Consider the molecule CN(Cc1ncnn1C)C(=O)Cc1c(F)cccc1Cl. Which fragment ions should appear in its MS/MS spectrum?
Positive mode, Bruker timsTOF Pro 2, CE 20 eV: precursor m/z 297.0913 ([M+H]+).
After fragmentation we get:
- large (>30%): 84.056 [C3H6N3+]	127.098 [C5H11N4+]
- medium (5-30%): 143.006 [C7H5ClF+]	297.092 [C13H15ClFN4O+]
Collision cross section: 162.7
